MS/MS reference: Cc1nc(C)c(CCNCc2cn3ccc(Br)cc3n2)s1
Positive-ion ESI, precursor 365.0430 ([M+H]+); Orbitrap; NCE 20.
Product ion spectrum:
Tall: 208.9709
Medium: 140.0527,237.9975,324.0164,365.0425
Short: 210.9866,225.9975,290.0288,348.0159
